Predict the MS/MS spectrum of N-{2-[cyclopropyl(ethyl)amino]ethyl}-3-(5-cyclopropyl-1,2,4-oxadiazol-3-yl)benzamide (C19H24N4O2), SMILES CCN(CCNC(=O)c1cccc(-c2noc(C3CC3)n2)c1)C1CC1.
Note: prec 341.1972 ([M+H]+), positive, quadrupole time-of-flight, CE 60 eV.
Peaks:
# over 30%
69.033, 117.045, 145.040, 146.024, 185.072, 189.066, 213.067
# 5 to 30%
88.031, 90.034, 102.034, 115.054, 118.029, 130.029, 130.065, 142.053, 144.032, 157.076, 173.071, 188.082, 256.108
